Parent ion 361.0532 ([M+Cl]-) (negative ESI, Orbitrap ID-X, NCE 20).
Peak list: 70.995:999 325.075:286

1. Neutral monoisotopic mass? 326.0837
2. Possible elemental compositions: C16H14N4O2S (+0.2 ppm), C14H8F2N8 (-0.6 ppm), C16H11F5N2 (-1.4 ppm), C11H18O11 (-3.4 ppm), C10H17Cl2FN6O (+4.0 ppm); 41 CHNOPSFCl formulas within 5 ppm
3. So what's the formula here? C16H14N4O2S
4. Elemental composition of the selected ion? C16H14ClN4O2S-
5. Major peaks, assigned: 325.075 C16H13N4O2S-
6. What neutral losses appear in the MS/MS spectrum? ClH (hydrogen chloride) to 325.075
7. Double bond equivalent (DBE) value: 12
8. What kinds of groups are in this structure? amide, benzene ring, pyridine
9. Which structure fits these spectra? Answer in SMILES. c1c(CNC(=O)c2snnc2C)cccc1Oc1ccccn1
